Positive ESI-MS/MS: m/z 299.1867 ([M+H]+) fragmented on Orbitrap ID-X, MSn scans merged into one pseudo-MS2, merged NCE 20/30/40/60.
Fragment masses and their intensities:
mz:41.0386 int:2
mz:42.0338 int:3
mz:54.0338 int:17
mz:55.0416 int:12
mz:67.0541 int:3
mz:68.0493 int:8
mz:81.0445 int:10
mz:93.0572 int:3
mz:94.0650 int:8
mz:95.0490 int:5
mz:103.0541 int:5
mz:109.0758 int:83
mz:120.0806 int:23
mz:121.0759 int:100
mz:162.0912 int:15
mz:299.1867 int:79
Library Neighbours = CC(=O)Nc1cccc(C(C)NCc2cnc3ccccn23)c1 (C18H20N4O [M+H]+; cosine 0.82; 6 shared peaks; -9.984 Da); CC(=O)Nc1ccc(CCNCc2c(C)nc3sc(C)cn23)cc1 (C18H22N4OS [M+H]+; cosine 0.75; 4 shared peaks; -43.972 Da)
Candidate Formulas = C17H22N4O (+0.2 ppm), C14H23FN4O2 (-3.6 ppm), C12H22F4N4 (+4.6 ppm), C16H26O5 (+4.7 ppm); 8 CHNOPSFCl formulas within 5 ppm
Formula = C17H22N4O
Fragments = 162.0912 C10H12NO+, 121.0759 C7H9N2+, 120.0806 C8H10N+, 109.0758 C6H9N2+, 54.0338 C3H4N+
Groups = amide, secondary amine, benzene ring, imidazole
Smiles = CC(=O)Nc1cccc(C(C)NCc2cnc3n2CCC3)c1
